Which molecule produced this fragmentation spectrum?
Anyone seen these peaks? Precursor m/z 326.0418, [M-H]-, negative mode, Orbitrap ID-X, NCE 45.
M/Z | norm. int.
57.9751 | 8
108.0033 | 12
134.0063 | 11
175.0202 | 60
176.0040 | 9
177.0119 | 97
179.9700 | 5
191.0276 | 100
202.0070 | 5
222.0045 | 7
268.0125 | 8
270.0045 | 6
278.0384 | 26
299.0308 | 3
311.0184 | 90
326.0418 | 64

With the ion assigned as [M-H]-, the free molecule has mass 326.0418 + 1.0073 = 327.0491.
Candidate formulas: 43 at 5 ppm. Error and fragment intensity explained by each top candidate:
C6H17ClF2N5O2PS -2.0 ppm, 98%
C16H13N3OS2 -2.8 ppm, 100%
C10H12F3N3O4S -3.0 ppm, 99%
C8H15ClFN7S2 -3.7 ppm, 98%
On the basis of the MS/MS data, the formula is C16H13N3OS2 (-2.8 ppm; 12 rings and double bonds).
Going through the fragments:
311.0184 C15H9N3OS2-, loss of a methyl radical (CH3)
278.0384 C15H8N3OS-, loss of methanethiol (CH4S)
202.0070 C9H4N3OS-, loss of C7H8S
134.0063 C7H4NS-, loss of C9H8N2OS
108.0033 C6H4S-, loss of C10H8N3OS
Rough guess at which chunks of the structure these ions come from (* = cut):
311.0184 *Sc1cccc(C(=O)Nc2nc(-c3ccccn3)cs2)c1
278.0384 *c1cccc(C(=O)Nc2nc(-c3ccccn3)cs2)c1
202.0070 *C(=O)Nc1nc(-c2ccccn2)cs1
108.0033 *Sc1cccc(*)c1
Pretty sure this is CSc1cccc(C(=O)Nc2nc(-c3ccccn3)cs2)c1 - formula checks out as C16H13N3OS2.
